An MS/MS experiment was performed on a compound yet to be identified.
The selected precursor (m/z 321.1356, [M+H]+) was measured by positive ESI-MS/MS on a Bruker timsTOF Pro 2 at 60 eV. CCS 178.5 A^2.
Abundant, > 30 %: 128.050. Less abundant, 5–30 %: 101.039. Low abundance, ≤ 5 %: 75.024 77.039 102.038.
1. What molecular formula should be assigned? C18H16N4O2
2. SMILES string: Cn1cnc2c(c1=O)CCN(C(=O)c1ccc3ccccc3n1)C2
